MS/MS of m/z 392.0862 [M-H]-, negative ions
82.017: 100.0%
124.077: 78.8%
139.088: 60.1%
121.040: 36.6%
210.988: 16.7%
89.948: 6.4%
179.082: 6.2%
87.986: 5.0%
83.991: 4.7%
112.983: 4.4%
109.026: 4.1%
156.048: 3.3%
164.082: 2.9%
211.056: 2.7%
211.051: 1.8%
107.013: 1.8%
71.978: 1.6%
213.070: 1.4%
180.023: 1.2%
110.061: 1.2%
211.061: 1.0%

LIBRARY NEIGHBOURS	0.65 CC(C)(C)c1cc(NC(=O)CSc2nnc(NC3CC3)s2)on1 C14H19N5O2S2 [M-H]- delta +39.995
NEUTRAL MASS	393.0929
FORMULA	C16H19N5O3S2
SMILES	N(Cc1ccco1)c1nnc(SCC(=O)Nc2cc(C(C)(C)C)no2)s1
NAME	N-(3-tert-butyl-1,2-oxazol-5-yl)-2-[(5-{[(furan-2-yl)methyl]amino}-1,3,4-thiadiazol-2-yl)sulfanyl]acetamide
INSTRUMENT	Bruker timsTOF Pro 2
COLLISION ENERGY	60 eV
CCS	202.8
